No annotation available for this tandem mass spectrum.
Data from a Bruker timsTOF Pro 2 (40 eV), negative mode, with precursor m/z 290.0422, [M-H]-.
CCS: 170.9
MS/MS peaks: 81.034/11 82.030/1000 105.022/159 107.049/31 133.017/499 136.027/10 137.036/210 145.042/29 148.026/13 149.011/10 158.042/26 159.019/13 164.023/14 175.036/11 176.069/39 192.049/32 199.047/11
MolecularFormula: C12H9N3O6
Known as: 3-(5-methyl-1,2-oxazole-3-amido)-5-nitrobenzoic acid
Give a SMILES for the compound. Cc1cc(C(=O)Nc2cc(C(=O)O)cc([N+](=O)[O-])c2)no1
